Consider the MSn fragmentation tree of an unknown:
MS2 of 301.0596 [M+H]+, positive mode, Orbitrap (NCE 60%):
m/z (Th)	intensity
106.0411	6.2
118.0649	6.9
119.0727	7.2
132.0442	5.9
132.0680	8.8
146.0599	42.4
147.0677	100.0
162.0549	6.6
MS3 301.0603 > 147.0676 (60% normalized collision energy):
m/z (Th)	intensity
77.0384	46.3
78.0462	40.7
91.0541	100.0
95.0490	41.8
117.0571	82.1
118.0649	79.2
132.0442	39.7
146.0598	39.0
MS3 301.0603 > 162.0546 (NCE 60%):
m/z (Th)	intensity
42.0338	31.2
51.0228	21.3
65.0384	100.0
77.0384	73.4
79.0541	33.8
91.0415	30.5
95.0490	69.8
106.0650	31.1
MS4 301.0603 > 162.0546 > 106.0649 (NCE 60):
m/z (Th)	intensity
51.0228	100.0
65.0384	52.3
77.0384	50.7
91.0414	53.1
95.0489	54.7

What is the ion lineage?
C10H13N4O5S+ -(CH4N3O4S)-> C9H9NO+
Question: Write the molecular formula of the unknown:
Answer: C10H12N4O5S
Question: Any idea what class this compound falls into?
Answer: Organoheterocyclic compounds > Indoles and derivatives
Question: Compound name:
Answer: Carbazochrome sulfonic acid
Question: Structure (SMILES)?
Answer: CN1c2cc(O)c(N=NC(N)=O)cc2CC1S(=O)(=O)O
